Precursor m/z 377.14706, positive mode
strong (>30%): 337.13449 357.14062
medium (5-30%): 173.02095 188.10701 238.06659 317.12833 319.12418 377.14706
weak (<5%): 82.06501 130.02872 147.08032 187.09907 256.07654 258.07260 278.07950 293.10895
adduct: [M+H]+
formula: C20H19F3N2O2
fragments: 357.14062 C20H19F2N2O2+, 337.13449 C20H18FN2O2+, 188.10701 C12H14NO+
smiles: Cc1cc(NC(=O)c2ccccc2C(F)(F)F)ccc1N1CCCCC1=O
instrument: Orbitrap ID-X
collision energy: NCE 45%
